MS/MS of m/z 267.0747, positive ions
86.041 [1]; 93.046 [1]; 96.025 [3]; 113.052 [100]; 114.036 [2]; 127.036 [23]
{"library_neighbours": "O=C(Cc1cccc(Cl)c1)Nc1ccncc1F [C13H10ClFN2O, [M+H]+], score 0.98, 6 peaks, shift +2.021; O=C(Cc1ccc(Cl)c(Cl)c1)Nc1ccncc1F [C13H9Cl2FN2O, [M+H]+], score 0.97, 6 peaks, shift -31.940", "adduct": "[M+H]+", "neutral_mass": "266.0667", "candidate_formulas": "C13H9F3N2O (+2.7 ppm), C11H14F3O2P (-3.5 ppm), C16H8F2N2 (+7.0 ppm); 33 CHNOPSFCl formulas within 10 ppm", "formula": "C13H9F3N2O", "smiles": "O=C(Cc1cc(F)ccc1F)Nc1ccncc1F", "instrument": "Bruker timsTOF Pro 2", "collision_energy": "40 eV", "ccs": "157.8"}
